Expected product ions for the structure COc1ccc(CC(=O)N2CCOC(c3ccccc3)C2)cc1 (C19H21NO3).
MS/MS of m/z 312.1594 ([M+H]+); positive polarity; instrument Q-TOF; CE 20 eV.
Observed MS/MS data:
121.0650 327 "C8H9O+"
146.0966 53 "C10H12N+"
164.1074 1000 "C10H14NO+"
193.0863 111 "C11H13O3+"
294.1497 39 "C19H20NO2+"
312.1599 636 "C19H22NO3+"
